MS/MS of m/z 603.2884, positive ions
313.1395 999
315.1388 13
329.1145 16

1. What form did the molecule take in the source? [2M+Na]+
2. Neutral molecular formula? C13H18N6O2
3. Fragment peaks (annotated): 313.1395 C13H18N6NaO2+
4. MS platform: Bruker timsTOF Pro 2
5. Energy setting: 20 eV
6. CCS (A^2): 246.4
